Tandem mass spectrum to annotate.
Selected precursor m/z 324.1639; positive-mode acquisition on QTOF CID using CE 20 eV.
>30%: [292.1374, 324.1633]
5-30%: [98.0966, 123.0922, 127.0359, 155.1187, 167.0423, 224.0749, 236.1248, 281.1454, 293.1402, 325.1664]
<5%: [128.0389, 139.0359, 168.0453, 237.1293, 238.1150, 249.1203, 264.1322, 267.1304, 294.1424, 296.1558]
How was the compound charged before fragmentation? [M+H]+. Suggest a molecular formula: C15H19F2N5O. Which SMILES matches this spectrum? c1c(F)ccc(F)c1Cn1nnnc1N1CCC(OC)C(C)C1. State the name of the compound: 1-{1-[(2,5-difluorophenyl)methyl]-1H-1,2,3,4-tetrazol-5-yl}-4-methoxy-3-methylpiperidine.
